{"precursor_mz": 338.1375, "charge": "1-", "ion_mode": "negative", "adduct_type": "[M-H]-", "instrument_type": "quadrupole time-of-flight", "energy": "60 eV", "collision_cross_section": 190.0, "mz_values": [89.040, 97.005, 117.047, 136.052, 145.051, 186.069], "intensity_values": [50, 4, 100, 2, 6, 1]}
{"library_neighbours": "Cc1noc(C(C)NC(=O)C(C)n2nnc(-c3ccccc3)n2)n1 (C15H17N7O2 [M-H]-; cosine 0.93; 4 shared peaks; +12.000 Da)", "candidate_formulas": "C14H26ClNO6 (-0.3 ppm), C13H26FN3O2S2 (-0.8 ppm), C16H17N7O2 (+1.2 ppm), C14H16F3N7 (+8.4 ppm), C10H21F4N3O5 (+9.0 ppm); 48 CHNOPSFCl formulas within 10 ppm", "formula": "C16H17N7O2", "smiles": "CC(C(=O)NCc1nc(C2CC2)no1)n1nnc(-c2ccccc2)n1"}
